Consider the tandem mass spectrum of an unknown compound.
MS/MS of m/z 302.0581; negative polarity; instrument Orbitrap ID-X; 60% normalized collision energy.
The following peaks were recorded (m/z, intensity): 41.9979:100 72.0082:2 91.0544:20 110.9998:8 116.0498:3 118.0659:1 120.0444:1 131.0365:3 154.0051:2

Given [M-H]-, one obtains M = 302.0581 + 1.0073 = 303.0654 Da.
Filtering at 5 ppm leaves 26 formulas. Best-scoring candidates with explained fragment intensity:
C14H10FN3O4 -0.5 ppm, 100%
C15H14NO4P -2.2 ppm, 100%
C16H14ClNO3 -2.8 ppm, 100%
C11H11F2N3O5 -4.3 ppm, 100%
Fragments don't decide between C16H14ClNO3 and C14H10FN3O4 here. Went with C16H14ClNO3 (-2.8 ppm, RDBE 10).
Consistent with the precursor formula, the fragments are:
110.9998 C6H4Cl-, loss of C10H9NO3
91.0544 C7H7-, loss of C9H6ClNO3
41.9979 CNO-, loss of C15H13ClO2; cyanate
Class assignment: Organic acids and derivatives > Carboxylic acids and derivatives > Amino acids, peptides, and analogues
What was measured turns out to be O=C(NC(Cc1ccccc1)C(=O)O)c1ccc(Cl)cc1, i.e. C16H14ClNO3.
